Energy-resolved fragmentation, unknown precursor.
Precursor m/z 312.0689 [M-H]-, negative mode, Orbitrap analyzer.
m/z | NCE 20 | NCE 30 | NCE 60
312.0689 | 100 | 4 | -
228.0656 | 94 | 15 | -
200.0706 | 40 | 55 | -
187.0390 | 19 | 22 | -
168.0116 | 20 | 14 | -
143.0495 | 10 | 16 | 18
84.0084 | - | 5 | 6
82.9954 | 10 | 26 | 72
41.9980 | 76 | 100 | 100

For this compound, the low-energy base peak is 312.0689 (C17H14NO3S-) and the high-energy base peak is 41.9980 (CNO-).
Q: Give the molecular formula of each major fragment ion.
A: 228.0656 C13H10NO3-; 200.0706 C12H10NO2-; 168.0116 C7H6NO2S-; 82.9954 C4H3S-; 41.9980 CNO-
Q: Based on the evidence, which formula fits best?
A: C17H15NO3S
Q: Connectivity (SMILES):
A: O=C(NCC(O)c1ccc(-c2ccco2)cc1)c1cccs1
